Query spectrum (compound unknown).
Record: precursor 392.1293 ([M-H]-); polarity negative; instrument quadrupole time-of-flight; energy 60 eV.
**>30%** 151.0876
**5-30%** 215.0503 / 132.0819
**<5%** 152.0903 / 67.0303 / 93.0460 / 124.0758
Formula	C18H23N3O5S
Smiles	CC(Cc1ccc(NS(=O)(=O)c2cnn(C3CCOCC3)c2)cc1)C(=O)O
